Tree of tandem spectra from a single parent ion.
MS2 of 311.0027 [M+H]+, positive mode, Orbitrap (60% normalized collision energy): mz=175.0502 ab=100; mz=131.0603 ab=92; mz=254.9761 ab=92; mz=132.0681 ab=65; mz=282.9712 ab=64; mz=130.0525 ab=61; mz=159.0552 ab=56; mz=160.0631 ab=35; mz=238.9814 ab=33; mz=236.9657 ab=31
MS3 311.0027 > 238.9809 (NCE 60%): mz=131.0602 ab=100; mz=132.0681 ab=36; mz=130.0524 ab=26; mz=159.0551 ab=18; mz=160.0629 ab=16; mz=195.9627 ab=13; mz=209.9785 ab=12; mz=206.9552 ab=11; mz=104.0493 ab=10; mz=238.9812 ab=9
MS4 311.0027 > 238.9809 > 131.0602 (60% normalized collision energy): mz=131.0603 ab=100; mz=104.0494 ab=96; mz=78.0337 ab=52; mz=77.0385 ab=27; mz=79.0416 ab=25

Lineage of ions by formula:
C12H12BrN2O3+ -(C3H4O2)-> C9H8BrN2O+ -(CHBrO)-> C8H7N2+
1. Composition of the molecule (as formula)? C12H11BrN2O3
2. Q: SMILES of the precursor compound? CCOC(=O)c1cnc2ccc(OC)nc2c1Br
